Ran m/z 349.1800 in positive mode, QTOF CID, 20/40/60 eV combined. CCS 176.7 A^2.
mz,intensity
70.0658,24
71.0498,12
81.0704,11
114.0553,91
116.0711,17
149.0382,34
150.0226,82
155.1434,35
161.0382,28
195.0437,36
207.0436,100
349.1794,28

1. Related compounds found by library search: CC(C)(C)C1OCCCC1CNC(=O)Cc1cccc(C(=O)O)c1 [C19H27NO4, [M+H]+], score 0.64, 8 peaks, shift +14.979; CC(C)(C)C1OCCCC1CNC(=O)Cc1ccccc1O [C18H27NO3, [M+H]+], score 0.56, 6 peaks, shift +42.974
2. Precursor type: [M+H]+
3. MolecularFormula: C15H28N2O5S
4. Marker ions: 70.0658 = pyrrolinium (proline/pyrrolidine immonium)
5. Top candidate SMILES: CC(C)(C)C1OCCCC1CNS(=O)(=O)N1CCCC1C(=O)O
